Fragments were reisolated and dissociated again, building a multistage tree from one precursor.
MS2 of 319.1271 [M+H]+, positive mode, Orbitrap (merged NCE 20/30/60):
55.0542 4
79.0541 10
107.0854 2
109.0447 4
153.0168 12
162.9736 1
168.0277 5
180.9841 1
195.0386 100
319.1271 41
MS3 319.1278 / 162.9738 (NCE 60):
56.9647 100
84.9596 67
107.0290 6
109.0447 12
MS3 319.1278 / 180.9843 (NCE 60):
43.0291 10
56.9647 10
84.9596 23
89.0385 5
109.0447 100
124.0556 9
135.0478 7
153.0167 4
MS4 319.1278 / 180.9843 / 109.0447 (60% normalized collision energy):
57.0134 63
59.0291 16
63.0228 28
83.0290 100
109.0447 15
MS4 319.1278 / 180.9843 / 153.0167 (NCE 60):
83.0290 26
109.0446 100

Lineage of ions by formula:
C17H20FN2OS+, minus C7H19FO gives C10HN2S+
Q: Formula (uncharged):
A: C17H19FN2OS
Q: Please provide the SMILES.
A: O=C(CCC1CCCC1)Nc1nc(-c2ccc(F)cc2)cs1
